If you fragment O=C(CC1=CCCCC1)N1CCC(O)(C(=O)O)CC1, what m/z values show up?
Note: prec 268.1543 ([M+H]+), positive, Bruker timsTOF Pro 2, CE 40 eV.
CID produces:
79.054 : 10 <C6H7+>
81.070 : 15 <C6H9+>
82.065 : 24 <C5H8N+>
83.049 : 33 <C5H7O+>
95.086 : 42 <C7H11+>
98.024 : 53 <C4H4NO2+>
99.044 : 18 <C5H7O2+>
100.076 : 14 <C5H10NO+>
101.024 : 12 <C4H5O3+>
110.060 : 100 <C6H8NO+>
111.044 : 11 <C6H7O2+>
123.080 : 15 <C8H11O+>
128.071 : 26 <C6H10NO2+>
146.081 : 48 <C6H12NO3+>
154.050 : 9 <C7H8NO3+>
172.061 : 18 <C7H10NO4+>
